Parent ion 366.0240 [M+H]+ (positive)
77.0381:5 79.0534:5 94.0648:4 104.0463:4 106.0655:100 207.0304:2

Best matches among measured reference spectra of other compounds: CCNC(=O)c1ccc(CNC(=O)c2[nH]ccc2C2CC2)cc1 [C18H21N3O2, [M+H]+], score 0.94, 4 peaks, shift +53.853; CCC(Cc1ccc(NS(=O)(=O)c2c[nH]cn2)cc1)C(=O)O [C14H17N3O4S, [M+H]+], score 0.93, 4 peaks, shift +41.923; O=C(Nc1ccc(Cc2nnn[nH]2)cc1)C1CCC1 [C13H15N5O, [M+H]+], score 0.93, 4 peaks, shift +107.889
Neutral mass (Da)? 365.0175
Which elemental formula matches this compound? C15H13BrFN3O2
Interpreted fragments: 106.0655 C7H8N+; 94.0648 C6H8N+; 79.0534 C6H7+; 77.0381 C6H5+
Q: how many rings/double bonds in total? 10
SMILES: NC(=O)Nc1ccc(CNC(=O)c2cc(F)ccc2Br)cc1
Which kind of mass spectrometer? Bruker timsTOF Pro 2
CE: 60 eV
CCS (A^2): 176.3
